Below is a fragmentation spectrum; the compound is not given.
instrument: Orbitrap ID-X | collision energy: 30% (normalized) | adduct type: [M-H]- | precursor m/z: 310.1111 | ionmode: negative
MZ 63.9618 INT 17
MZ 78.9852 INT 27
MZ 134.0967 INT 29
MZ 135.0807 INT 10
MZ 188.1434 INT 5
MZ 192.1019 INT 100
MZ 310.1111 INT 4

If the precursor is [M-H]-, then M = 310.1111 + 1.0073 = 311.1184 Da.
Even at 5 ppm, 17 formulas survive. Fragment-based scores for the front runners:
C10H22ClN5O2S +0.3 ppm, 98%
C9H22N5O3PS +0.9 ppm, 100%
C15H21NO4S -2.4 ppm, 100%
C8H18FN7O3S +2.5 ppm, 100%
C14H19FN3O2P -4.9 ppm, 77%
Fragment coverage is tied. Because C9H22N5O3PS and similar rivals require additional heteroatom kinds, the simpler C15H21NO4S is chosen (-2.4 ppm; RDBE 6).
Fragment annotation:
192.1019 C11H14NO2-, loss of C4H6O2S
135.0807 C9H11O-, loss of C6H9NO3S
134.0967 C9H12N-, loss of C6H8O4S
78.9852 CH3O2S-, loss of C14H17NO2
63.9618 O2S-, loss of C15H20NO2
Each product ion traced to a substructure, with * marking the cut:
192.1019 *NC(=O)COc1ccc(C(C)C)cc1
135.0807 *Oc1ccc(C(C)C)cc1
Final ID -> CC(C)c1ccc(OCC(=O)NC2CCS(=O)(=O)C2)cc1 | C15H21NO4S
